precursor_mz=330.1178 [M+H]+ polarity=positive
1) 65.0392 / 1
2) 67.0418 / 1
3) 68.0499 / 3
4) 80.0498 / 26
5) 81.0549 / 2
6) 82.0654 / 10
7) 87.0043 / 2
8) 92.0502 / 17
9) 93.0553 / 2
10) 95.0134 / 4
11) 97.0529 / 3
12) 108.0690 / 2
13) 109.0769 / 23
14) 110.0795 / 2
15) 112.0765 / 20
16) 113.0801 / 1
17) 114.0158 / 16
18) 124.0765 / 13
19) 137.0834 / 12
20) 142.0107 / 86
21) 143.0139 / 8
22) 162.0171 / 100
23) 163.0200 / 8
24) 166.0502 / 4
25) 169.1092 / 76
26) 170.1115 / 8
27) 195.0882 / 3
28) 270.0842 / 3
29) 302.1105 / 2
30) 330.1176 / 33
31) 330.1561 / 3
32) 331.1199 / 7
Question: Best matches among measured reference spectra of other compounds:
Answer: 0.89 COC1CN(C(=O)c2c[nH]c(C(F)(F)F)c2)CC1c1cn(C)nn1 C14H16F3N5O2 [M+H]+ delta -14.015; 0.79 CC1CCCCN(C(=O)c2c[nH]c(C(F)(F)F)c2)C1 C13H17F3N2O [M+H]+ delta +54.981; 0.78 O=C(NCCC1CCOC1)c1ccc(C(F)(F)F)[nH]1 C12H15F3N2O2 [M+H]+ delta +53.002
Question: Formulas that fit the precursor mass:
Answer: C13H14F3N5O2 (+1.7 ppm), C10H18ClF6N3 (+3.6 ppm), C18H19NO3S (+6.0 ppm), C16H21F2NS2 (+6.6 ppm), C8H17F2N7O3S (+7.2 ppm); 55 CHNOPSFCl formulas within 10 ppm
Question: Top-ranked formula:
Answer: C13H14F3N5O2
Question: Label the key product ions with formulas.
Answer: 162.0171 C6H3F3NO+, 112.0765 C6H10NO+, 95.0134 C5H3O2+, 82.0654 C5H8N+, 80.0498 C5H6N+
Question: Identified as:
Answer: 4-[(3S,4S)-4-methoxy-1-[5-(trifluoromethyl)-1H-pyrrole-3-carbonyl]pyrrolidin-3-yl]-1H-1,2,3-triazole
Question: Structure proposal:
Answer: COC1CN(C(=O)c2c[nH]c(C(F)(F)F)c2)CC1c1c[nH]nn1
Question: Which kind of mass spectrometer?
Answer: Bruker timsTOF Pro 2
Question: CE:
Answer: 20/40/60 eV combined
Question: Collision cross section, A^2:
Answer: 172.4
